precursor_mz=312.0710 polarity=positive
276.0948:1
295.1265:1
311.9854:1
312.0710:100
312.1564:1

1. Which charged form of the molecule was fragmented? [M+H]+
2. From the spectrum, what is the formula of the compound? C14H12ClF2N3O
3. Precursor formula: C14H13ClF2N3O+
4. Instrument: Orbitrap ID-X
5. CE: 20% (normalized)
